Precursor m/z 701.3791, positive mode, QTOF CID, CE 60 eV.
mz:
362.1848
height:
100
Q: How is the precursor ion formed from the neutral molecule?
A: [2M+Na]+
Q: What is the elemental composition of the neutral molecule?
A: C20H25N3O2
